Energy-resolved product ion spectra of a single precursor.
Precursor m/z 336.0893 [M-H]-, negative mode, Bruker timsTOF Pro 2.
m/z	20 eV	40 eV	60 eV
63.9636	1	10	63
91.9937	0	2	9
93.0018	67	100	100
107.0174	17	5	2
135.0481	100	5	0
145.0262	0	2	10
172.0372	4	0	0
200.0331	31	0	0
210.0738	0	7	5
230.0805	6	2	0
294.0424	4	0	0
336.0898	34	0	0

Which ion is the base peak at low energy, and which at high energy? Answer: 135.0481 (C5H11O2S-) and 93.0018 (C2H5O2S-), respectively.
Identify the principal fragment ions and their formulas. 200.0331 C9H5F3NO-; 135.0481 C5H11O2S-; 107.0174 C3H7O2S-; 93.0018 C2H5O2S-; 63.9636 O2S-. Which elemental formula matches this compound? C14H18F3NO3S. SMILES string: CC(C)S(=O)(=O)C(C)C(=O)NCc1ccc(C(F)(F)F)cc1. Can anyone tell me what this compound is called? 2-(propane-2-sulfonyl)-N-{[4-(trifluoromethyl)phenyl]methyl}propanamide.
